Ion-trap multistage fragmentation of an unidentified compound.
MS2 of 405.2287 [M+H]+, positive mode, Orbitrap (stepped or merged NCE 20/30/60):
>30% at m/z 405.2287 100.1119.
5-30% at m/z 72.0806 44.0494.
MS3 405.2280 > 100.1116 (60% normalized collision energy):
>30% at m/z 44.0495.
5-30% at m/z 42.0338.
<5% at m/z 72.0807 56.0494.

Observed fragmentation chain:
C24H29N4O2+ -(C18H15N3O2)-> C6H14N+
FORMULA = C24H28N4O2
SMILES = CCN(CC)CCn1c2ccccc2n2c(C(C)=O)c(-c3ccc(OC)cc3)nc12
